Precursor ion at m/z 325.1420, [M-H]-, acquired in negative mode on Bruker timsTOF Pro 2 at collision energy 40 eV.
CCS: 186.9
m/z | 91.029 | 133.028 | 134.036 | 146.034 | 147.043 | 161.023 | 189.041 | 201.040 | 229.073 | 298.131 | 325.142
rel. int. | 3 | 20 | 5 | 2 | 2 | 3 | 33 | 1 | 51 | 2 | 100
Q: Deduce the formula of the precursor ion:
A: C16H17N6O2-
Q: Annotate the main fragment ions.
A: 229.073 C11H9N4O2-, 189.041 C8H5N4O2-, 134.036 C6H4N3O-
Q: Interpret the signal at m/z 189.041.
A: C8H5N4O2-
Q: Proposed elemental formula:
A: C16H18N6O2
Q: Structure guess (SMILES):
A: Cn1cc(CC2CCN(C(=O)c3cnc4[nH]c(=O)[nH]c4c3)C2)cn1
Q: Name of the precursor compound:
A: 6-{3-[(1-methyl-1H-pyrazol-4-yl)methyl]pyrrolidine-1-carbonyl}-1H,2H,3H-imidazo[4,5-b]pyridin-2-one
